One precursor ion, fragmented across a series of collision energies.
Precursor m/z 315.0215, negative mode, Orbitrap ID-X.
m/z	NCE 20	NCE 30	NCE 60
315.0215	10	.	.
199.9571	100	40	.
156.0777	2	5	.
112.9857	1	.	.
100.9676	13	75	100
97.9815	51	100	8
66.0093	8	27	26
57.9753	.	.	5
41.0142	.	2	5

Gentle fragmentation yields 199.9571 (C3HF3N3S2-) as the main ion, while stronger fragmentation makes 100.9676 (CF3S-) the main ion.
Q: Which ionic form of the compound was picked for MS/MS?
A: [M-H]-
Q: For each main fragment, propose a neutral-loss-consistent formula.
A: 199.9571 C3HF3N3S2-; 100.9676 CF3S-; 97.9815 C2N3S-
Q: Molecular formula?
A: C8H11F3N4O2S2
Q: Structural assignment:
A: C(O)C(C)CNC(=O)Nc1nnc(SC(F)(F)F)s1
